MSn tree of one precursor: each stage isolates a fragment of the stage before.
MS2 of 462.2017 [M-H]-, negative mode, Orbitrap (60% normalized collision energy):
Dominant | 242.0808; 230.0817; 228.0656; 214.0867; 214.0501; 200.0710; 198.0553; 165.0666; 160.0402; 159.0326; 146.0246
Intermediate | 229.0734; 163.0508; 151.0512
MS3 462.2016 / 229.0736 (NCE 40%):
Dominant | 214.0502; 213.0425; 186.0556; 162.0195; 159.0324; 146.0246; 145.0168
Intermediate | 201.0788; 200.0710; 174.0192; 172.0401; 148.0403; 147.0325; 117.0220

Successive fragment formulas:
C26H28N3O5-, minus C13H17N2O2 gives C13H11NO3-
1. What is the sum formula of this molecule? C26H29N3O5
2. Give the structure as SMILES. CC1(C)C=Cc2c(ccc3c2[N+]([O-])=C2C3(O)CC34NC(=O)C5(CCCN5C3=O)CC4C2(C)C)O1
3. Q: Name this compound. (-)-Notoamide U
